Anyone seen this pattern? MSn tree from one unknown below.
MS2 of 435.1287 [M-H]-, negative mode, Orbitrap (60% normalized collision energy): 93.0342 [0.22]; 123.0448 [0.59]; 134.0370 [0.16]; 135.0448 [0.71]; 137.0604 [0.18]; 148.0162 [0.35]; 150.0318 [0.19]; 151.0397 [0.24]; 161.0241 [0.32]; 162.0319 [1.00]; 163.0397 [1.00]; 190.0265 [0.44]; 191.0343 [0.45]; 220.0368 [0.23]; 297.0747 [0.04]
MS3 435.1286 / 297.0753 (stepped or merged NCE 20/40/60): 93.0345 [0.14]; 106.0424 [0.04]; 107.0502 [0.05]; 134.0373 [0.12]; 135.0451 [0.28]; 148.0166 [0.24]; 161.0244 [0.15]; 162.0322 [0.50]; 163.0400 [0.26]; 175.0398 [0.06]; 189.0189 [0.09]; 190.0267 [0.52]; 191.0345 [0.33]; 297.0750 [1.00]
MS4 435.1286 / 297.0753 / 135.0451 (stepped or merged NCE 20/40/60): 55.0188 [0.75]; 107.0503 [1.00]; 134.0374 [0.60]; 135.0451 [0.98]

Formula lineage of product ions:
C21H23O10-, minus C4H10O5 gives C17H13O5-, minus C9H6O3 gives C8H7O2-
1. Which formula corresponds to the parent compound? C21H24O10
2. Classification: Linear 1,3-diarylpropanoids / Chalcones and dihydrochalcones
3. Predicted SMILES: O=C(c1ccc(O)c(C2OC(CO)C(O)C(O)C2O)c1O)C(O)Cc1ccc(O)cc1
4. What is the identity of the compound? Coatlin A
5. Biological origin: Pterocarpus marsupium, Crotalaria trichotoma
